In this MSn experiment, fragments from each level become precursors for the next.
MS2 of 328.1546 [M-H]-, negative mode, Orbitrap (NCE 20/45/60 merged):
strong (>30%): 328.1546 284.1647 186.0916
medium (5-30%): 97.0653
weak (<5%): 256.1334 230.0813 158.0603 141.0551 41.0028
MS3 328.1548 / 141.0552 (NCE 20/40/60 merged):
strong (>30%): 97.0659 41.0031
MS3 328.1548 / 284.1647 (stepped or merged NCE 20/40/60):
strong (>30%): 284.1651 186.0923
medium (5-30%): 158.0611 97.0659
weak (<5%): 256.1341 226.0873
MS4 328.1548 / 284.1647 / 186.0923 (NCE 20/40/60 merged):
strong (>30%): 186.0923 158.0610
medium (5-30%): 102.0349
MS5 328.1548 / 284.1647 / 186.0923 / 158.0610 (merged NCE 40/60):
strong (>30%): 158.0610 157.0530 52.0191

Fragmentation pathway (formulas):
C19H22NO4-, minus C12H13NO gives C7H9O3-
C19H22NO4-, minus CO2 gives C18H22NO2-, minus C6H10O gives C12H12NO-, minus C2H4 gives C10H8NO-
{"formula": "C19H23NO4", "smiles": "CC(C)(CC(=O)O)CC(=O)Nc1ccc2oc3c(c2c1)CCCC3"}
